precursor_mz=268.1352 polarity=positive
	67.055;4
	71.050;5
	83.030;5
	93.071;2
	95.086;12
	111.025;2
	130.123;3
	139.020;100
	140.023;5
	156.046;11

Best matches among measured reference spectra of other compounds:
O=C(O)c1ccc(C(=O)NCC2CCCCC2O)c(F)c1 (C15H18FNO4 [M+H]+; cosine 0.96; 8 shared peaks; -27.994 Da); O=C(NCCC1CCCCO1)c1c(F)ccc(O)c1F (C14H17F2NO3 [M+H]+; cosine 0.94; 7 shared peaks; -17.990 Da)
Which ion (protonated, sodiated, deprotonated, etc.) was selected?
[M+H]+
Neutral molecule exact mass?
267.1271
Give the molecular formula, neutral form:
C14H18FNO3
Key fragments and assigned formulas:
156.046 C7H7FNO2+, 139.020 C7H4FO2+, 95.086 C7H11+
How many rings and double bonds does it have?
6
State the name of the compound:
2-fluoro-6-hydroxy-N-[1-(oxolan-2-yl)propan-2-yl]benzamide
Top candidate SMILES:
CC(CC1CCCO1)NC(=O)c1c(O)cccc1F
Instrument:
Bruker timsTOF Pro 2
Collision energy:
40 eV
Collision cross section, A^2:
157.3
